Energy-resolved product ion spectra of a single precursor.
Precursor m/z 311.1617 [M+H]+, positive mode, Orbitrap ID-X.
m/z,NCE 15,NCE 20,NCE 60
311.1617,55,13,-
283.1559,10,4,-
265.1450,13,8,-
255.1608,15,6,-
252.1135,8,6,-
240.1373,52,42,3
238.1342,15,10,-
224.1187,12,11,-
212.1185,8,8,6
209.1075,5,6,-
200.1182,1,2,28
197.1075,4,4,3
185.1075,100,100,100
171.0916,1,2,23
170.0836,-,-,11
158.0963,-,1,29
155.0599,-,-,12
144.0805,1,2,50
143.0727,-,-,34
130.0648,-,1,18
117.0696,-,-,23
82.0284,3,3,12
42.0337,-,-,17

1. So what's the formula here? C16H18N6O
2. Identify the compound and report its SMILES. Cn1cc(-c2ccc(CCNC(=O)c3cn(C)nn3)cc2)cn1
3. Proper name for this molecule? 1-methyl-N-{2-[4-(1-methyl-1H-pyrazol-4-yl)phenyl]ethyl}-1H-1,2,3-triazole-4-carboxamide
